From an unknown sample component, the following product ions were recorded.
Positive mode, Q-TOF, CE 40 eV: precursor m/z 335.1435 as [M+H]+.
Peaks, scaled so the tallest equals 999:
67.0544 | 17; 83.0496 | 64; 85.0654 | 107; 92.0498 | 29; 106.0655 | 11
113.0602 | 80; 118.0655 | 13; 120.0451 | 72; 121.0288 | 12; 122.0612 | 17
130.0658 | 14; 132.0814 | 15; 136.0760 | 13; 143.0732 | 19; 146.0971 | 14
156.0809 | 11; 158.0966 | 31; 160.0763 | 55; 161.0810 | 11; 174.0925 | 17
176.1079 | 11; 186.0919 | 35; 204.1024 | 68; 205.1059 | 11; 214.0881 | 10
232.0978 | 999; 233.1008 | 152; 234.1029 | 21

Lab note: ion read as [M+H]+, so M = 335.1435 - 1.0073 = 334.1362 Da.
Mass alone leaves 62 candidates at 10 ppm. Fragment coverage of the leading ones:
C15H16F2N6O +2.6 ppm, 98%
C8H24FN6O3PS +3.0 ppm, 96%
C17H22N2O3S +3.3 ppm, 99%
C11H23N6O2PS +6.4 ppm, 99%
Equal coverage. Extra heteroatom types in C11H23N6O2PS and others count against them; C17H22N2O3S stands (+3.3 ppm, RDBE 8).
Fragment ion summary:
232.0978 C13H14NO3+, loss of C4H9NS
204.1024 C12H14NO2+, loss of C5H9NOS
186.0919 C12H12NO+, loss of C5H11NO2S
160.0763 C10H10NO+, loss of C7H13NO2S
158.0966 C11H12N+, loss of C6H11NO3S
120.0451 C7H6NO+, loss of C10H17NO2S
113.0602 C6H9O2+, loss of C11H14N2OS
85.0654 C5H9O+, loss of C12H14N2O2S
83.0496 C5H7O+, loss of C12H16N2O2S
Assign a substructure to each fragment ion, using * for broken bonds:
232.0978 *C(=O)c1cccc(NC(=O)C2CCOCC2)c1
204.1024 *c1cccc(NC(=O)C2CCOCC2)c1
113.0602 *C(=O)C1CCOCC1
85.0654 *C1CCOCC1
Identity: N-[3-(thiomorpholine-4-carbonyl)phenyl]oxane-4-carboxamide, C17H22N2O3S, structure O=C(Nc1cccc(C(=O)N2CCSCC2)c1)C1CCOCC1.
Some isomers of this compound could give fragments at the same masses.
